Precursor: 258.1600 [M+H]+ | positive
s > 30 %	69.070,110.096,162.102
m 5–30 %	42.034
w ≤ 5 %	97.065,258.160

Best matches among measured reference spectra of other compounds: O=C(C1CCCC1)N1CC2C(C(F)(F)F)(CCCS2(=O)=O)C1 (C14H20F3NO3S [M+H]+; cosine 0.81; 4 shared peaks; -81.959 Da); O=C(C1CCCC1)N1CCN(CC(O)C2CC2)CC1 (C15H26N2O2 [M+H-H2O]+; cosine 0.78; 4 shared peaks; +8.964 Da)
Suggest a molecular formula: C15H19N3O
Resolved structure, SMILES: c12ccccc1n(C)c(N(C)C(=O)C1CCCC1)n2
MS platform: Orbitrap ID-X
Which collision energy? 30% (normalized)
